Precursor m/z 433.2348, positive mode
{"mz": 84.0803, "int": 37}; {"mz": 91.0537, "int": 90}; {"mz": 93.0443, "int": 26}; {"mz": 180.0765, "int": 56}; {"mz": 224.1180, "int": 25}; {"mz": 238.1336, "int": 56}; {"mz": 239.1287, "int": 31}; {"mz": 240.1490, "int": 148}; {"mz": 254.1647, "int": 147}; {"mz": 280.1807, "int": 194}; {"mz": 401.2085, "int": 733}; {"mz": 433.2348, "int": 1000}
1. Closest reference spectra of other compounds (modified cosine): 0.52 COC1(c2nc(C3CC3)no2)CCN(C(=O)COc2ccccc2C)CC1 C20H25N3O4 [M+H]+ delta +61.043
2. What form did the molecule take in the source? [M+H]+
3. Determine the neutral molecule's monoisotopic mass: 432.2274
4. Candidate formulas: C24H28N6O2 (+0.3 ppm), C16H38ClN4O5P (+1.6 ppm), C29H30F2O (+2.4 ppm), C15H35Cl2FN8O (-4.6 ppm); 62 CHNOPSFCl formulas within 5 ppm
5. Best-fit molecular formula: C24H28N6O2
6. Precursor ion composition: C24H29N6O2+
7. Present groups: ester; methoxy; benzene ring; piperazine
8. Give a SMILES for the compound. COC(=O)c1cnc(N2CCN(c3nnc(Cc4ccccc4)c(C)c3C)CC2C)cn1
9. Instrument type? Orbitrap ID-X
10. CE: merged NCE 20/30/60
